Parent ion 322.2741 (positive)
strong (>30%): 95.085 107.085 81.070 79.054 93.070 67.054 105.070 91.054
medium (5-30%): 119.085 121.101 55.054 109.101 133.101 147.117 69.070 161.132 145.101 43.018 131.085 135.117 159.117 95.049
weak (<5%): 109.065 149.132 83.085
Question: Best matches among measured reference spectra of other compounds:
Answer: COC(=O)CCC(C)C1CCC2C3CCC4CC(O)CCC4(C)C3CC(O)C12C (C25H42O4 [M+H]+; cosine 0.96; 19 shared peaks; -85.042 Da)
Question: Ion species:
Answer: [M+H]+
Question: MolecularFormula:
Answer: C20H35NO2
Question: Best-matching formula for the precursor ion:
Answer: C20H36NO2+
Question: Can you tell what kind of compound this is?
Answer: Organooxygen compounds
Question: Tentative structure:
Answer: C=C1CCC2C(CN)C(C3(C)CCC(O)CC3CO)CCC12C
Question: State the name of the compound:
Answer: rosiptor
Question: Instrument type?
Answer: Orbitrap ID-X
Question: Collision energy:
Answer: NCE 60%
